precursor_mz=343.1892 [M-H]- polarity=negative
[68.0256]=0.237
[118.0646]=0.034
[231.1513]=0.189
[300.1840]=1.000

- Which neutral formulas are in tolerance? C17H24N6O2 (+1.2 ppm), C11H30Cl2N8 (-1.7 ppm), C16H28N2O6 (+5.1 ppm), C16H31F3O2S (-9.3 ppm); 37 CHNOPSFCl formulas within 10 ppm
- What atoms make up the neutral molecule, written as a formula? C17H24N6O2
- Which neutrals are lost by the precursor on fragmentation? CHNO (isocyanic acid) to 300.1840
- How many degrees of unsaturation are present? 9
- SMILES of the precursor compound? CC(C)CC(NC(N)=O)C(=O)NCc1ccc(Cn2cncn2)cc1
- Common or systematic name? 2-(carbamoylamino)-4-methyl-N-({4-[(1H-1,2,4-triazol-1-yl)methyl]phenyl}methyl)pentanamide
- MS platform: Bruker timsTOF Pro 2
- Energy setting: stepped 20/40/60 eV
- Collision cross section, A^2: 192.3
